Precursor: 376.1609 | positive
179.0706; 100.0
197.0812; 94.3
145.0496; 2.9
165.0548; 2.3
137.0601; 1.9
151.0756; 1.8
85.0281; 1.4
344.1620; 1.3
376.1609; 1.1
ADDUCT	[M+NH4]+
CANDIDATE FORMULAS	C16H22O9 (+1.9 ppm), C14H27FO5S2 (-3.7 ppm), C7H19ClF4N8O2 (+4.2 ppm); 42 CHNOPSFCl formulas within 5 ppm
FORMULA	C16H22O9
RDBE	6
GROUPS	carboxylic acid; alcohol; methoxy; glycoside; benzene ring
SMILES	C1(Oc2cccc(CCC(=O)O)c2OC)OC(CO)C(O)C(O)C1O
INSTRUMENT	Orbitrap ID-X
COLLISION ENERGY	NCE 15%
